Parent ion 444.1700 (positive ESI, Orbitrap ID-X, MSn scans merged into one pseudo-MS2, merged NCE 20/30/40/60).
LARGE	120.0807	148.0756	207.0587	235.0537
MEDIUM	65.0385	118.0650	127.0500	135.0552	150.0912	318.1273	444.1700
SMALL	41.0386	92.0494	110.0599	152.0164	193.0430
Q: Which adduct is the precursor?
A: [M+H]+
Q: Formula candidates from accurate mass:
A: C21H25N5O4S (0.0 ppm), C15H24F3N5O7 (-0.1 ppm), C25H17N9 (+4.6 ppm), C13H29F4N5O3S2 (-4.7 ppm); 99 CHNOPSFCl formulas within 5 ppm
Q: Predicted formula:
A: C21H25N5O4S
Q: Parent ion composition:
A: C21H26N5O4S+
Q: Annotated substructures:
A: amide, methoxy, thioether, piperidine, pyrimidine
Q: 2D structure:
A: COc1cnc(OC2CCN(C(=O)CC3CSc4nc5c(c(=O)n43)CCC5)CC2)nc1
